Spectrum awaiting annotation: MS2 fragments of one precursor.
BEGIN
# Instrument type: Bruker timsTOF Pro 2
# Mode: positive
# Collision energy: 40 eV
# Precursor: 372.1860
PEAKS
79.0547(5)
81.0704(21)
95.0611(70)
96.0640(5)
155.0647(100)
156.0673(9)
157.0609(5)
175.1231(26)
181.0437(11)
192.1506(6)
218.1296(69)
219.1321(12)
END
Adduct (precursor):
[M+H]+
How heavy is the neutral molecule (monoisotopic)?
371.1780
What's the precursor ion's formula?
C19H26N5OS+
Single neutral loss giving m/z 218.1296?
C7H10N2S
Identify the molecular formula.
C19H25N5OS
functional_groups:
aniline nitrogen; urea; pyridine; thiazole
Proposed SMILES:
O=C(Nc1nc2c(s1)CCCC2)NC1CCC(Nc2ccccn2)CC1
